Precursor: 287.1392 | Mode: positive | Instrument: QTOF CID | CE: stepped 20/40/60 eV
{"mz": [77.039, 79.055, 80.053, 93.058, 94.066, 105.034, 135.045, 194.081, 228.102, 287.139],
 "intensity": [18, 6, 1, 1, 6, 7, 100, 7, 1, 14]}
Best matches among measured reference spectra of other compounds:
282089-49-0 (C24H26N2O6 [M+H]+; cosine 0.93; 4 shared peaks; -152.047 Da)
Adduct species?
[M+H]+
Mass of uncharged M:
286.1317
Anyone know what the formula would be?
C16H18N2O3
Name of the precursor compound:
2-{[(1,3-dioxaindan-4-yl)methyl][(pyridin-3-yl)methyl]amino}ethan-1-ol
Structure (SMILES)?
c1cncc(CN(CCO)Cc2cccc3c2OCO3)c1
